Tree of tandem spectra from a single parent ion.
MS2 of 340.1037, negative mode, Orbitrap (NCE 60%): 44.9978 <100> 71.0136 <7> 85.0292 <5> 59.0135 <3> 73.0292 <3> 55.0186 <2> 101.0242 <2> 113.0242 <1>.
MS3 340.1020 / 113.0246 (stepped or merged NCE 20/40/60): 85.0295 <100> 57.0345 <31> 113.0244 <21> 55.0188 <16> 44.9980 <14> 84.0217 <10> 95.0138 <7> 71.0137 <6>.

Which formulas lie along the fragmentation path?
C15H18NO8-, minus C10H13NO5 gives C5H5O3-
PRECURSOR_TYPE: [M+HCOO]-
Composition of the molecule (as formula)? C14H17NO6
Biosynthesis-based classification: Amino acids and Peptides; Amino acid glycosides
Report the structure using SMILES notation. N#CC(OC1OC(CO)C(O)C(O)C1O)c1ccccc1
Exam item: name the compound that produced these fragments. Prulaurasin
